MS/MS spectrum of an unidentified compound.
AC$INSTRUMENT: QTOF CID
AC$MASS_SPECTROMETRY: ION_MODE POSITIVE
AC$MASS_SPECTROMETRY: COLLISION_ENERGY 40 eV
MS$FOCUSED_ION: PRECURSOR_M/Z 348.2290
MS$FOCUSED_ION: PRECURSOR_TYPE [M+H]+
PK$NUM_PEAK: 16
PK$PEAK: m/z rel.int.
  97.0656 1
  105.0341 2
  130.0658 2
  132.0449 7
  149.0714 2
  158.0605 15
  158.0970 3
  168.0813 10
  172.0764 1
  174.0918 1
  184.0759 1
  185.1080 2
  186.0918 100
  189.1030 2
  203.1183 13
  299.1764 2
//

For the [M+H]+ case the neutral comes to 348.2290 - 1.0073 = 347.2217 Da.
Filtering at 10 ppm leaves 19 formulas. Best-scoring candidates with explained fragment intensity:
C19H29N3O3 +2.4 ppm, 91%
C9H27F2N9O3 +3.5 ppm, 80%
C24H29NO -9.2 ppm, 86%
m/z 203.1183: C12H15N2O+ (C19H29N3O3); unassigned (C24H29NO).
Consensus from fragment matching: C19H29N3O3 (+2.4 ppm error, RDBE 7).
Peak-by-peak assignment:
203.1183 C12H15N2O+, loss of C7H15NO2
186.0918 C12H12NO+, loss of C7H18N2O2
168.0813 C12H10N+, loss of C7H20N2O3
158.0605 C10H8NO+, loss of C9H22N2O2
132.0449 C8H6NO+, loss of C11H24N2O2
Candidate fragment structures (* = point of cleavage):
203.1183 *C1CCCN(c2ccccc2C(N)=O)C1
186.0918 *C(=O)c1ccccc1N1CCCC(*)C1
The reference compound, COC1(CNC2CCCN(c3ccccc3C(N)=O)C2)CCOCC1, has the formula C19H29N3O3.
